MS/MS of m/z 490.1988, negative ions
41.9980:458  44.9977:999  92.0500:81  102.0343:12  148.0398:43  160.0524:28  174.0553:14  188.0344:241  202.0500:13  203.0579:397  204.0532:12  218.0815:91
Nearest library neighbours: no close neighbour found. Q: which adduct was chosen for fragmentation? [M+HCOO]-. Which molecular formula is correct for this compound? C26H27N3O4. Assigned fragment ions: 218.0815 C12H12NO3-, 148.0398 C8H6NO2-, 92.0500 C6H6N-, 41.9980 CNO-. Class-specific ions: 41.9980 = cyanate. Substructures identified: lactam; methoxy; urea; benzene ring. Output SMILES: COc1ccc(N2CC(NC(=O)NC(c3ccccc3)c3ccccc3)CC2=O)cc1OC. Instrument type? Orbitrap ID-X. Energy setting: 60% (normalized).
